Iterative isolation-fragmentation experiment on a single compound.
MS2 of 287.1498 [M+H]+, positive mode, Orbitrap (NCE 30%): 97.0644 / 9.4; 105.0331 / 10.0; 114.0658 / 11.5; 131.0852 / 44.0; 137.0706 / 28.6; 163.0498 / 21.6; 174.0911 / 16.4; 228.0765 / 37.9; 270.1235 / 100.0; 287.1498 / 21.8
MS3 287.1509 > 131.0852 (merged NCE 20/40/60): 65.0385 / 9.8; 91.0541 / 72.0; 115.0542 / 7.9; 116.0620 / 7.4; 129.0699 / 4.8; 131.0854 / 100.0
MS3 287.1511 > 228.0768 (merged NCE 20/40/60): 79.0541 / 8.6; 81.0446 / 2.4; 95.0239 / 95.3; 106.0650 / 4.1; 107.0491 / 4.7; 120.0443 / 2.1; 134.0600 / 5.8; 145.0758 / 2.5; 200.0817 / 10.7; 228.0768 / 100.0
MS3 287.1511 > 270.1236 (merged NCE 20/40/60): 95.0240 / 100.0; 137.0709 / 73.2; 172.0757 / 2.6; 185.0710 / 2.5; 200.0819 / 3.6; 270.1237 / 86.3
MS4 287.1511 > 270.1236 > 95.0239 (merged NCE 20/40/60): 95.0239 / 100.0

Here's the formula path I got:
C15H19N4O2+ -(C3H9N)-> C12H10N3O2+
C15H19N4O2+ -(H3N)-> C15H16N3O2+ -(C11H13NO)-> C4H3N2O+
Candidate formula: C15H18N4O2. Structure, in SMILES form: c1(C(N)=O)ccc(C)c(NC(=O)c2cnn(C(C)C)c2)c1.
